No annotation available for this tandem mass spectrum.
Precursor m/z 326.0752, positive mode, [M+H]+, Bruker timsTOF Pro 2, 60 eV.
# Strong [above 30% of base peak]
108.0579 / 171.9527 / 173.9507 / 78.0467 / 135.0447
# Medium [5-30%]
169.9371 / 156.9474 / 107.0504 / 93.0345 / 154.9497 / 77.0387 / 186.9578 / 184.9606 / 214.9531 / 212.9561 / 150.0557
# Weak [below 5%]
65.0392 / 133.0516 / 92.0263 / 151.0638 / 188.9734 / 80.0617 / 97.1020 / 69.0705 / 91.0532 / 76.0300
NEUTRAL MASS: 325.0677
FRAGMENTS: 171.9527 C6H5BrO+, 108.0579 C7H8O+, 78.0467 C6H6+
FORMULA: C15H20BrNO2
RDBE: 6
SMILES: COc1ccc(Br)c(C(=O)NC2CCC(C)CC2)c1
